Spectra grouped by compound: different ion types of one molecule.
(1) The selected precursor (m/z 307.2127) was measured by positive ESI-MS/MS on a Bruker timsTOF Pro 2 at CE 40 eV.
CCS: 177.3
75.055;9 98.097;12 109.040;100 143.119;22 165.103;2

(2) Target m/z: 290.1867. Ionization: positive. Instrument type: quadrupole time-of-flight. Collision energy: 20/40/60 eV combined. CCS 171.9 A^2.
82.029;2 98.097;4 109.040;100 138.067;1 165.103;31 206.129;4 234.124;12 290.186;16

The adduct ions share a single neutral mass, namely 306.2054 from 307.2127 as [M+H]+, 306.2060 from 290.1867 as [M+H-NH3]+.
Question: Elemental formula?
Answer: C16H26N4O2
Question: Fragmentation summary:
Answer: from the [M+H-NH3]+ precursor, 234.124 C12H16N3O2+; 206.129 C11H16N3O+; 165.103 C9H13N2O+; 109.040 C5H5N2O+; 98.097 C6H12N+
Question: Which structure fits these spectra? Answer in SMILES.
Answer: Cc1c(C(=O)N(CC(N)=O)C2CCCC2)cnn1C(C)(C)C
